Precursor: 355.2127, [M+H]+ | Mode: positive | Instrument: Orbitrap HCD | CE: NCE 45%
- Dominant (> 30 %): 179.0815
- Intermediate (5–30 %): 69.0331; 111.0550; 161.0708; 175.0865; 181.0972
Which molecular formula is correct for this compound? C20H26N4O2
Major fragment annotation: 181.0972 C9H13N2O2+; 179.0815 C9H11N2O2+; 175.0865 C10H11N2O+; 111.0550 C5H7N2O+; 69.0331 C4H5O+
Structure, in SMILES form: Cn1ccnc1C1OCCC1C(=O)N1CCCN(c2ccccc2)CC1
